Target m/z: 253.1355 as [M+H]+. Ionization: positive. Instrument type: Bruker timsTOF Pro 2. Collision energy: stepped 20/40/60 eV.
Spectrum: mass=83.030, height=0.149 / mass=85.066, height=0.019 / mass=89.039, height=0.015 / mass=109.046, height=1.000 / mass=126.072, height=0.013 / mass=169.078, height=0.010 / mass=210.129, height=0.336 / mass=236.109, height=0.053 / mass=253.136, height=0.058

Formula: C13H17FN2O2
Smiles: NC(=O)N(Cc1cccc(F)c1)CC1CCCO1
Name: 1-[(3-fluorophenyl)methyl]-1-[(oxolan-2-yl)methyl]urea
